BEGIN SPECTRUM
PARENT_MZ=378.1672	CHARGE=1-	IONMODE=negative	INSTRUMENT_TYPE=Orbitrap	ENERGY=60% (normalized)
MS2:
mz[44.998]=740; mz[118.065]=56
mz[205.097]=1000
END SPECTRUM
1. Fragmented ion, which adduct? [M+HCOO]-
2. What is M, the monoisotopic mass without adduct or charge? 333.1689
3. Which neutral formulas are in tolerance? C17H23N3O4 (+0.4 ppm), C12H24ClN7O2 (+3.0 ppm), C11H24N7O3P (+3.5 ppm), C20H22F3N (-4.3 ppm); 17 CHNOPSFCl formulas within 5 ppm
4. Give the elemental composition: C17H23N3O4
5. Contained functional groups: methoxy; urea; carbamate; benzene ring
6. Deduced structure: COC(=O)N1CCc2ccc(NC(=O)NC3CCOCC3)cc2C1
